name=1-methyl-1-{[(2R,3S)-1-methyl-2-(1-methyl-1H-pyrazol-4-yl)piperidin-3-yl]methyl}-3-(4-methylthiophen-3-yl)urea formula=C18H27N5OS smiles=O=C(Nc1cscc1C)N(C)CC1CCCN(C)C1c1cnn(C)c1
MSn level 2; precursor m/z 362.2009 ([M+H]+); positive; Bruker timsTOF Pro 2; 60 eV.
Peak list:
77.039|7,79.054|8,94.065|18,95.061|100,106.065|9,107.073|11,108.081|25,110.097|12,112.022|8,119.061|11,120.069|15,121.076|9,126.038|8,135.092|36,140.017|8,149.107|12
